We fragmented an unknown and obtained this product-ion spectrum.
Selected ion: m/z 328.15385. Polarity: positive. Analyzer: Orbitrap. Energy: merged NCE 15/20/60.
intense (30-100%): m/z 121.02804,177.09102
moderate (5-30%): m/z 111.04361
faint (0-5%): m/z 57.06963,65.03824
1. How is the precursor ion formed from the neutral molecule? [M+H]+
2. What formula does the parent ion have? C19H22NO4+
3. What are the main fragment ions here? 177.09102 C11H13O2+, 121.02804 C7H5O2+, 65.03824 C5H5+, 57.06963 C4H9+
4. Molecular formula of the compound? C19H21NO4
5. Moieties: ester; amide; methoxy; benzene ring
6. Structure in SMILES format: COC(=O)c1ccccc1NC(=O)c1ccc(OCC(C)C)cc1
